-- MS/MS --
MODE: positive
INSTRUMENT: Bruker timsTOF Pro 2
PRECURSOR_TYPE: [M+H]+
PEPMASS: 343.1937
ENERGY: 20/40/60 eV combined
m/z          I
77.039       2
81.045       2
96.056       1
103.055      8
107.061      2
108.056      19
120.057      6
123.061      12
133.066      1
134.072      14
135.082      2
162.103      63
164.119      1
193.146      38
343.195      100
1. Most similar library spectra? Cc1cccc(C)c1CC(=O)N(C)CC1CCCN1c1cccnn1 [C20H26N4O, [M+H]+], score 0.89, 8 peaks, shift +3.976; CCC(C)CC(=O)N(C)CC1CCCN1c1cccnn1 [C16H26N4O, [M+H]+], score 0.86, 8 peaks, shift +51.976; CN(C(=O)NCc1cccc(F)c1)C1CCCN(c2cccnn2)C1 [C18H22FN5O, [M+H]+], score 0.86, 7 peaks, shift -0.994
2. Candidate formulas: C17H28FN2O2P (-2.4 ppm), C19H23FN4O (+2.4 ppm), C14H29F2N2O3P (-5.7 ppm), C18H27FO5 (+6.3 ppm), C14H26N6O2S (+7.7 ppm); 41 CHNOPSFCl formulas within 10 ppm
3. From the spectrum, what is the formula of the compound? C19H23FN4O
4. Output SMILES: CC(C(=O)N(C)C1CCCN(c2cccnn2)C1)c1cccc(F)c1
